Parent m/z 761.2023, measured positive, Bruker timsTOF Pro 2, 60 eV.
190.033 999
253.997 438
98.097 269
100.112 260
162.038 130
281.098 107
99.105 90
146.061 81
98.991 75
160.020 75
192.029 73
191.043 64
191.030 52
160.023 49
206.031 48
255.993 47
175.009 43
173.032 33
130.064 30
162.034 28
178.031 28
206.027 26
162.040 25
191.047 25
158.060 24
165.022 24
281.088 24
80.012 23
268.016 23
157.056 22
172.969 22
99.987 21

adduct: [2M+H]+
formula: C16H20N4O3S2
fragments: 190.033 C10H8NOS+, 162.038 C9H8NS+, 100.112 C6H14N+, 99.105 C6H13N+, 98.097 C6H12N+
smiles: Cc1nnsc1C(=O)Nc1ccc(S(=O)(=O)N2CCC(C)CC2)cc1
